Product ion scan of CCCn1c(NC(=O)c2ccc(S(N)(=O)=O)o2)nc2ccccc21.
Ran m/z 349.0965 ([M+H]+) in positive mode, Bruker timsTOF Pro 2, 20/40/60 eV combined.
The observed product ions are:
111.008,11  133.064,4  134.071,4[C7H8N3+]  135.056,6  160.051,14[C8H6N3O+]  170.072,10[C10H8N3+]  173.986,27[C5H4NO4S+]  198.067,7[C11H8N3O+]  202.098,4[C11H12N3O+]  289.039,5[C12H9N4O3S+]  307.050,12[C12H11N4O4S+]  349.097,100[C15H17N4O4S+]
CCS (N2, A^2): 179.9
